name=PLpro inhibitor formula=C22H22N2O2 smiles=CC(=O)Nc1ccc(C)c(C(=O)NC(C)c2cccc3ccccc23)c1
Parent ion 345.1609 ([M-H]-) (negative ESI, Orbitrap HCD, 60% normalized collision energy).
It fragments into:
dominant, above 30% of base peak: 41.9980 [CNO-],106.0657 [C7H8N-],148.0773 [C9H10NO-]
